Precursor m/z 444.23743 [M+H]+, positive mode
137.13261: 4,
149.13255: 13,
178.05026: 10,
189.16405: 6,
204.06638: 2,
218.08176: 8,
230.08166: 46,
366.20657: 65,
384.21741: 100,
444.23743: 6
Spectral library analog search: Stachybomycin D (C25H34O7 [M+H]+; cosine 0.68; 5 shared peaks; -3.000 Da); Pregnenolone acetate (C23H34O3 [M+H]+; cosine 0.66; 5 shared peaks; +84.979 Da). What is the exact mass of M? 443.2308. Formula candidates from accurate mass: C25H33NO6 (-1.4 ppm), C15H35Cl2N9O2 (+2.4 ppm), C18H39ClN3O5P (-3.2 ppm); 48 CHNOPSFCl formulas within 5 ppm. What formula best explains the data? C25H33NO6. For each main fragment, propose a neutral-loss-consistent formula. 384.21741 C23H30NO4+; 366.20657 C23H28NO3+; 230.08166 C13H12NO3+; 218.08176 C12H12NO3+; 189.16405 C14H21+; 178.05026 C9H8NO3+; 149.13255 C11H17+; 137.13261 C10H17+. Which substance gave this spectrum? Chartarlactam K. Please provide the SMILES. CC(=O)OC1C(O)CC2(C)C(CCC(C)C23Cc2c(O)cc4c(c2O3)CNC4=O)C1(C)C. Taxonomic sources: Stachybotrys chartarum. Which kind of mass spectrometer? Orbitrap ID-X. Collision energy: 20% (normalized).
